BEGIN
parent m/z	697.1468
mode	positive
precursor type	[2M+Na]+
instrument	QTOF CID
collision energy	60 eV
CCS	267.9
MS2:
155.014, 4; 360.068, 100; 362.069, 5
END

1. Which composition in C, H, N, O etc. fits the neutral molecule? C16H16FNO4S
2. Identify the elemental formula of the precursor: C32H32F2N2NaO8S2+
3. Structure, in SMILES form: C(=O)(NC1(C)CCS(=O)(=O)C1)c1ccc(-c2ccc(F)cc2)o1
